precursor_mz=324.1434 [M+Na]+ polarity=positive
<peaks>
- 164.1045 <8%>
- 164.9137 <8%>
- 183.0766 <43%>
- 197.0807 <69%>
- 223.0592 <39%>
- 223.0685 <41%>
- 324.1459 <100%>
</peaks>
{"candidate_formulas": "C7H21ClFN9O (+0.1 ppm), C15H19N5O2 (+1.0 ppm), C12H20FN5O3 (-2.8 ppm); 23 CHNOPSFCl formulas within 10 ppm", "formula": "C15H19N5O2", "fragments": "223.0592 C10H8N4NaO+, 197.0807 C9H10N4Na+", "smiles": "Cc1cc(NC(=O)NCC2CCCO2)n(-c2ccccn2)n1", "instrument": "Bruker timsTOF Pro 2", "collision_energy": "20 eV", "ccs": "177.1"}
